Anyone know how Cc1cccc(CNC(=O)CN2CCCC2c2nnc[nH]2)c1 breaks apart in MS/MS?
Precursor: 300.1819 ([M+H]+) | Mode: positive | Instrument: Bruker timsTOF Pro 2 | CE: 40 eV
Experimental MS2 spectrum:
high [>30%] at m/z 122.0720 [C6H8N3+],151.0986 [C7H11N4+].
mid [5-30%] at m/z 82.0658 [C5H8N+],105.0706 [C8H9+],231.1499 [C14H19N2O+].
low [<5%] at m/z 78.0345 [C5H4N+],84.0814 [C5H10N+],95.0609 [C5H7N2+],120.0568 [C6H6N3+].
